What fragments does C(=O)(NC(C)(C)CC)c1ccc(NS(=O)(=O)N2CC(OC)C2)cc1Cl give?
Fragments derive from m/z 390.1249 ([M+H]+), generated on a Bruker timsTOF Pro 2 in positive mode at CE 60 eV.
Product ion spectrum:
M/Z, rel_int, label
105.046, 53.8, 
114.011, 31.0, 
123.996, 45.8, 
133.041, 44.9, 
134.048, 85.3, 
141.022, 100.0, 
151.990, 40.0, C7H3ClNO+
169.017, 37.3, C7H6ClN2O+
Collision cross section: 196.7
